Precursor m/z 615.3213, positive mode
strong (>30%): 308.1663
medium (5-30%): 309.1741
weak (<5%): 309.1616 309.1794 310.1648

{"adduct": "[2M+H]+", "formula": "C17H22FNO3", "rdbe": "7", "instrument": "Bruker timsTOF Pro 2", "collision_energy": "20 eV"}
